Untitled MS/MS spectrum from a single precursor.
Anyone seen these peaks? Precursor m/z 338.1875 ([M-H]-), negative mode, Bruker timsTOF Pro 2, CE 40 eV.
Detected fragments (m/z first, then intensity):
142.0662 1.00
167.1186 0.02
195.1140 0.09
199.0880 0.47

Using [M-H]-, the arithmetic 338.1875 + 1.0073 gives 339.1948 Da for M.
Accurate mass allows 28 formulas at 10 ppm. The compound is C20H25N3O2 (+0.3 ppm, 10 rings plus double bonds).
Breaking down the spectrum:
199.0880 C12H11N2O-, loss of C8H13NO
195.1140 C10H15N2O2-, loss of C10H9N
142.0662 C10H8N-, loss of C10H16N2O2
Substructure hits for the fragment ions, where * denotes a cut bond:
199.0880 *NCC(=O)Nc1cccc2ccccc12
195.1140 *C(=O)CNC(=O)C1CCNC1C(C)C
142.0662 *Nc1cccc2ccccc12
Compound: CC(C)C1NCCC1C(=O)NCC(=O)Nc1cccc2ccccc12; Formula: C20H25N3O2
